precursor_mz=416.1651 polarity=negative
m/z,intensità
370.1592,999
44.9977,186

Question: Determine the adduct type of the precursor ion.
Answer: [M+HCOO]-
Question: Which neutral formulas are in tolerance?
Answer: C20H25N3O2S (+0.4 ppm), C13H25N9S2 (-1.4 ppm), C16H28ClF2NO4 (-1.6 ppm); 35 CHNOPSFCl formulas within 5 ppm
Question: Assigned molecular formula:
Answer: C20H25N3O2S
Question: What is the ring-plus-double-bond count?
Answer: 10
Question: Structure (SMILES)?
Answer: CCNC(=O)c1cc(NC(=O)N2CCCC2c2cccc(C)c2)c(C)s1
Question: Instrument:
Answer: Orbitrap ID-X
Question: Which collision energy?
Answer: 15% (normalized)
